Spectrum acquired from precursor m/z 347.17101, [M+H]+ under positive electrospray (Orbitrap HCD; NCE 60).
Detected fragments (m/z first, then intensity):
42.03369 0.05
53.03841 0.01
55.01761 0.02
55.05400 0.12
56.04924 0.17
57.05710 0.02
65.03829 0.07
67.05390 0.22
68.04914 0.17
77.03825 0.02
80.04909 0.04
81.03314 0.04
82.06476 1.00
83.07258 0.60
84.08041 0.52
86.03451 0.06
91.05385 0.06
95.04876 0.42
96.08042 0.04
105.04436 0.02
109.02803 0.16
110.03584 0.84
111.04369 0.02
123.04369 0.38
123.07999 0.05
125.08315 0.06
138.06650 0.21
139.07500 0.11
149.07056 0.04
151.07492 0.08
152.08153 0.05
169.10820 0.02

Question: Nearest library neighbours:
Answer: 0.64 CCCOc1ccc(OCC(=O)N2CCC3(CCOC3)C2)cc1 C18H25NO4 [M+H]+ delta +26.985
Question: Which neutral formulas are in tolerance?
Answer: C14H26ClF3N2O2 (+0.7 ppm), C17H22N4O4 (-1.1 ppm), C18H18N8 (-4.9 ppm); 29 CHNOPSFCl formulas within 5 ppm
Question: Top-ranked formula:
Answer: C17H22N4O4
Question: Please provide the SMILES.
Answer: C(Oc1ccc(OCC)cc1)C(=O)N1CCC(n2cn[nH]c2=O)CC1
